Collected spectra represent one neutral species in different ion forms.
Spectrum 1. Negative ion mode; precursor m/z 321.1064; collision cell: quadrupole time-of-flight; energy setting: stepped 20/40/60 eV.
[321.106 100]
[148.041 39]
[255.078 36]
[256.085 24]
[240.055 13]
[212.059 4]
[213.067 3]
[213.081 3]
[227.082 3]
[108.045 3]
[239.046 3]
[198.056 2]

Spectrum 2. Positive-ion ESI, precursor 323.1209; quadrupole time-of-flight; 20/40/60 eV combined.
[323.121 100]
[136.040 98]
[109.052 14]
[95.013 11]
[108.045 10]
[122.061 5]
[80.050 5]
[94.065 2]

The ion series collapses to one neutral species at 322.1137 from 321.1064 as [M-H]-; 322.1136 from 323.1209 as [M+H]+.
FORMULA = C16H16F2N2O3
FRAGMENTS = from the [M+H]+ precursor, 109.052 C6H7NO+; 108.045 C6H6NO+; 80.050 C5H6N+
NAME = N-[3-(2,2-difluoroethoxy)-4-methylphenyl]-1-methyl-6-oxo-1,6-dihydropyridine-3-carboxamide
SMILES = Cc1ccc(NC(=O)c2ccc(=O)n(C)c2)cc1OCC(F)F
